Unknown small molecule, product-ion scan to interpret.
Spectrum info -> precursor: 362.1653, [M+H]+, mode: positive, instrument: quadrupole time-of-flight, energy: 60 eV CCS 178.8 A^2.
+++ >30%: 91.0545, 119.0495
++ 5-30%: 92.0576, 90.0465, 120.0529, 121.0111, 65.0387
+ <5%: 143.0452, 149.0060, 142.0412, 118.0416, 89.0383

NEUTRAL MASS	361.1572
PRECURSOR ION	C17H24N5O2S+
DIAGNOSTIC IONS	91.0545 = benzyl/tropylium
FORMULA	C17H23N5O2S
RDBE	9
GROUPS	amide, thioether, benzene ring, morpholine
SMILES	CN(C)C(=O)c1cccc(CSc2nnc(N3CCOCC3)n2C)c1
